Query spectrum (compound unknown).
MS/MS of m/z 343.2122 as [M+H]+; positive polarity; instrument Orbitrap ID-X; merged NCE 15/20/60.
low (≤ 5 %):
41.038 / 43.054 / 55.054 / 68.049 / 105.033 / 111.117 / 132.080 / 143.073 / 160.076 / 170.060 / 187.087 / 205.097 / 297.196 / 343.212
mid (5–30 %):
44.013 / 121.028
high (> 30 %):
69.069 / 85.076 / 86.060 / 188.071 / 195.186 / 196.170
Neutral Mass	342.2056
Precursor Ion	C19H27N4O2+
Formula	C19H26N4O2
Smiles	CC1CCCC(NC(=O)CCCn2nnc3ccccc3c2=O)C1C
